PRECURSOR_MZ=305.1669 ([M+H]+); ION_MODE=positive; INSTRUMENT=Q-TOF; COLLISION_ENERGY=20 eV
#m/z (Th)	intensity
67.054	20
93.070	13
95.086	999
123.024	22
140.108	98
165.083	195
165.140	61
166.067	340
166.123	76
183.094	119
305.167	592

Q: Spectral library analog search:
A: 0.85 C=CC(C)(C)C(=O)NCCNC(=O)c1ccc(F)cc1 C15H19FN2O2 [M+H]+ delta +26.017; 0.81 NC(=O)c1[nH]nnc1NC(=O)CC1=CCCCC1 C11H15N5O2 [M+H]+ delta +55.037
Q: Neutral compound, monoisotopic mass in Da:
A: 304.1587
Q: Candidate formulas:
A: C19H25ClO (+0.8 ppm), C17H21FN2O2 (+3.0 ppm), C17H24N2OS (-4.3 ppm), C7H19F3N8O2 (+4.3 ppm); 25 CHNOPSFCl formulas within 10 ppm
Q: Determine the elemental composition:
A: C17H21FN2O2
Q: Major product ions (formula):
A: 183.094 C9H12FN2O+; 166.067 C9H9FNO+; 165.083 C9H10FN2+; 140.108 C8H14NO+; 95.086 C7H11+
Q: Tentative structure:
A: CC1(C(=O)NCCNC(=O)c2ccc(F)cc2)CC=CCC1
